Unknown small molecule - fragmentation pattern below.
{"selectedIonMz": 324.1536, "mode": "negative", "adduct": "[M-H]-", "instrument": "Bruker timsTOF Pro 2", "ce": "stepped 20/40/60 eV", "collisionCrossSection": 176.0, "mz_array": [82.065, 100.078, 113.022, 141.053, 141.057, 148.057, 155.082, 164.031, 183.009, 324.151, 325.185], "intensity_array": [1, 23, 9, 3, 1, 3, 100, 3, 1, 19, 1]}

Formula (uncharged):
C16H21F2N3O2
Enter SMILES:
C(CC)NC(=O)CCNC(=O)N1CCc2c(F)ccc(F)c2C1
Compound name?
3-[(5,8-difluoro-1,2,3,4-tetrahydroisoquinoline-2-carbonyl)amino]-N-propylpropanamide
